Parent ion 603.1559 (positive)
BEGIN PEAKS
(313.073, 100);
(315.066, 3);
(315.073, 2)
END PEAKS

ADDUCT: [2M+Na]+
NEUTRAL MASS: 290.0837
FORMULA: C13H14N4O2S
INSTRUMENT: Bruker timsTOF Pro 2
COLLISION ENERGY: 20 eV
CCS: 226.5
